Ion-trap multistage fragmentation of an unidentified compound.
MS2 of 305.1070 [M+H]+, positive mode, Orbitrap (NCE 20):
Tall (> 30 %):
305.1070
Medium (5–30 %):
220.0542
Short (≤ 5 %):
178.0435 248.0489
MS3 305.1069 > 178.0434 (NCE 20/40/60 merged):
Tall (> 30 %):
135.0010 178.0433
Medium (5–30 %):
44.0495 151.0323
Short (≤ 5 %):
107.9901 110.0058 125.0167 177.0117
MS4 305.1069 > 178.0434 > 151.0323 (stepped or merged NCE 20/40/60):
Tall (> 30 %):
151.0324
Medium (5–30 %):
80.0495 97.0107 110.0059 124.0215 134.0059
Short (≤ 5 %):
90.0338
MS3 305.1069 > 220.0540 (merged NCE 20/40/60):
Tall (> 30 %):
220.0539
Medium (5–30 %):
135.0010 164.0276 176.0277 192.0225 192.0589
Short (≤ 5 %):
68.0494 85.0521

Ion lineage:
C14H17N4O2S+ -(C6H9NO2)-> C8H8N3S+ -(CHN)-> C7H7N2S+
C14H17N4O2S+ -(C4H7NO)-> C10H10N3OS+
What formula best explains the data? C14H16N4O2S
Candidate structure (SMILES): O=C(NC1CC1)C1CN(c2ncnc3sccc23)CCO1
